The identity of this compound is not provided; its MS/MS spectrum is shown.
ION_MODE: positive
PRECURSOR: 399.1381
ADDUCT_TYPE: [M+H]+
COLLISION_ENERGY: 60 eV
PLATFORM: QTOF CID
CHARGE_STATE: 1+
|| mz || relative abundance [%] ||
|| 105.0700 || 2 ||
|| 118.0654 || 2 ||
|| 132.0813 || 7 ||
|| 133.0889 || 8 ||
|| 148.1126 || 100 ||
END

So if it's [M+H]+, the molecule itself is 399.1381 - 1.0073 = 398.1308 Da.
Elemental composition C21H22N2O4S (+2.0 ppm, RDBE 12), picked from 163 formulas within 10 ppm.
Main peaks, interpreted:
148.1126 C10H14N+, loss of C11H9NO4S
133.0889 C9H11N+, loss of C12H12NO4S
132.0813 C9H10N+, loss of C12H13NO4S
Spectrum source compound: Cc1ccc(N2CCN(S(=O)(=O)c3ccc4oc(=O)ccc4c3)CC2)c(C)c1, C21H22N2O4S.
